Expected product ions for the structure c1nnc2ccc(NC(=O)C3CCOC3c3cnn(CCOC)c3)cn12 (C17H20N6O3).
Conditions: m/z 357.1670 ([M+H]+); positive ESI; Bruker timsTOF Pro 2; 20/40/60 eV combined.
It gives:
- intense: 161.0465
- moderate: 357.1672 134.0354 197.1289 106.0402 107.0242
